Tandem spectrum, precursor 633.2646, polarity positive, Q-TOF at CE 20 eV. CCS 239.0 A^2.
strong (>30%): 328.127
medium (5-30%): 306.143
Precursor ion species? [2M+Na]+. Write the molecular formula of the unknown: C15H19N3O4. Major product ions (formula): 328.127 C15H19N3NaO4+.
